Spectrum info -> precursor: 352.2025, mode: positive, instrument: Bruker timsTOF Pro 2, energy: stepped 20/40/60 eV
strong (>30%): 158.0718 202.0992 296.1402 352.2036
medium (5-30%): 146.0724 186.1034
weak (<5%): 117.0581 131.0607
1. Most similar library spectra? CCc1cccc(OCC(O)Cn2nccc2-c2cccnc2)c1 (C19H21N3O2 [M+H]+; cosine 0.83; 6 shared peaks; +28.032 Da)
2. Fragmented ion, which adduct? [M+H]+
3. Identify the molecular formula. C21H25N3O2
4. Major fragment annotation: 296.1402 C17H18N3O2+, 202.0992 C11H12N3O+, 186.1034 C11H12N3+, 158.0718 C9H8N3+, 146.0724 C8H8N3+
5. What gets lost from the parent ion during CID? C4H8 (butene) to 296.1402
6. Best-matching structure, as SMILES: c1ncccc1-c1ccnn1CC(O)COc1ccc(C(C)(C)C)cc1
